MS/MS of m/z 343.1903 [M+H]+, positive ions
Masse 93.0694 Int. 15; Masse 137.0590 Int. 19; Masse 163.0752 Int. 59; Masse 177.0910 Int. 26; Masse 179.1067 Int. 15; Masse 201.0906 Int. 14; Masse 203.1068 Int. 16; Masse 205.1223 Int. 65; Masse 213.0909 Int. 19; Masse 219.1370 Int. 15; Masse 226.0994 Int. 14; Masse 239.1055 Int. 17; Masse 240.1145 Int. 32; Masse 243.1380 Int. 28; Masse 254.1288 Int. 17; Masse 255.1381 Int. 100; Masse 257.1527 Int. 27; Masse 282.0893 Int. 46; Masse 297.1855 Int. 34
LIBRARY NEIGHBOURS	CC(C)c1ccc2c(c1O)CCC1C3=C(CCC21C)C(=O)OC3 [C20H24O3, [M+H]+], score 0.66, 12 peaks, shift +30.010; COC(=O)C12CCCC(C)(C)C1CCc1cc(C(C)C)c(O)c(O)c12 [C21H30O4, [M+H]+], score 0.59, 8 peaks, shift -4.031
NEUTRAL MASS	342.1831
CANDIDATE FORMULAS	C21H26O4 (-0.3 ppm), C13H28ClFN4O3 (-1.1 ppm), C12H20F2N10 (-3.0 ppm); 22 CHNOPSFCl formulas within 5 ppm
FORMULA	C21H26O4
PRECURSOR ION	C21H27O4+
RDBE	9
GROUPS	lactone; phenol; methoxy; benzene ring
NAME	Neotriptophenolide
SMILES	COc1c(C(C)C)cc(O)c2c1CCC1C3=C(CCC21C)C(=O)OC3
MAIN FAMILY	Celastraceae
INSTRUMENT	Orbitrap ID-X
COLLISION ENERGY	NCE 45%
